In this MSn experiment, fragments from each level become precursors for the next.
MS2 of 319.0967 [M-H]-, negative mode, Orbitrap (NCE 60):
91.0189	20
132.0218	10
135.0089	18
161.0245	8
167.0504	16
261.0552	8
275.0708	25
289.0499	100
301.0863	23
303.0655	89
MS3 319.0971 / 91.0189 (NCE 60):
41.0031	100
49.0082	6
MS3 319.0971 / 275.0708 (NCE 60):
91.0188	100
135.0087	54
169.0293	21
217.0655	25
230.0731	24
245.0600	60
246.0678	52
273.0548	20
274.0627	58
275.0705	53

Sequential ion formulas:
C20H15O4-, minus C14H12O3 gives C6H3O-
C20H15O4-, minus C2H4O gives C18H11O3-
FORMULA: C20H16O4
CLASS: Phenylpropanoids and polyketides > Isoflavonoids > Pyranoisoflavonoids
SMILES: o1cc(-c2ccc3c(c2)C=CC(C)(C)O3)c(=O)c2ccc(O)cc12
NAME: Corylin
MAIN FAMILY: Fabaceae
